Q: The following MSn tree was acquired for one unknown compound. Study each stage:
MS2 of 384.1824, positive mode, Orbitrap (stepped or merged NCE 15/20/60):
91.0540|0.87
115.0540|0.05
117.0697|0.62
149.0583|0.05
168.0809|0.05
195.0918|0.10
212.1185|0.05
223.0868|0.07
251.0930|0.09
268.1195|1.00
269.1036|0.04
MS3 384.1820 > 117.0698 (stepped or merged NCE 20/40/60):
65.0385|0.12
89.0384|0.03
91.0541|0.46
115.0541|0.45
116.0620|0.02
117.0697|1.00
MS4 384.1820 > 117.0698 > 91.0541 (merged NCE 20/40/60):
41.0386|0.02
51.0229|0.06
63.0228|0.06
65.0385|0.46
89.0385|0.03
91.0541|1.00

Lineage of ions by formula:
C23H22N5O+ -(C14H13N5O)-> C9H9+ -(C2H2)-> C7H7+
Q: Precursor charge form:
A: [M+H]+
Q: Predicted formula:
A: C23H21N5O
Q: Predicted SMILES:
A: O=C(NC1CCc2ccccc21)c1nnn(Cc2ccccc2)c1-n1cccc1
